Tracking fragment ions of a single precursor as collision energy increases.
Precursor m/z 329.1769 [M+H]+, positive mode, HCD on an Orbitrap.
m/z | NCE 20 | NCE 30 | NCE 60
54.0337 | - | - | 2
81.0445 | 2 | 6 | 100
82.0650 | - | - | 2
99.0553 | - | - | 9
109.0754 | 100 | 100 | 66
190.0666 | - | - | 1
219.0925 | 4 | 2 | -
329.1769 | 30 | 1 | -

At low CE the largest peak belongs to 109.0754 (C6H9N2+); by high CE, 81.0445 (C4H5N2+) is largest.
Identify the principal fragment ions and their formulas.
109.0754 C6H9N2+; 81.0445 C4H5N2+
What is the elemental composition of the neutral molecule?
C18H21FN4O
Propose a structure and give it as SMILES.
c1(F)ccc2c(C3CCN(Cc4ccnn4CC)CC3)noc2c1
